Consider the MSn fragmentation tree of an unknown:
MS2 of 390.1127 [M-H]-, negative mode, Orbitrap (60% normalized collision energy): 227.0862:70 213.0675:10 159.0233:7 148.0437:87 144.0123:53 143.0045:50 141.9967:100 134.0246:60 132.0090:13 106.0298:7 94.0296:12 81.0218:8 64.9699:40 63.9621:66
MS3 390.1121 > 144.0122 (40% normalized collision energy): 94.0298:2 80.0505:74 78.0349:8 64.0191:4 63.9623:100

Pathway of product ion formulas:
C18H20N3O5S- -(C13H14N2O3)-> C5H6NO2S-
Formula	C18H21N3O5S
Smiles	C1CCCCN1S(=O)(=O)c1cc(C(=O)Nc2ccc3c(c2)OCO3)n(C)c1
